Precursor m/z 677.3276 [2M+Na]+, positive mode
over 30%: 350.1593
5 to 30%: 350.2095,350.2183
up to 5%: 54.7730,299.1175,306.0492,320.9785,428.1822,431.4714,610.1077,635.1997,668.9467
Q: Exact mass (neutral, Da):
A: 327.1695
Q: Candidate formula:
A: C17H21N5O2
Q: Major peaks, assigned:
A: 350.1593 C17H21N5NaO2+
Q: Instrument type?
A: Bruker timsTOF Pro 2
Q: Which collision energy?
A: 60 eV
Q: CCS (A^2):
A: 247.7
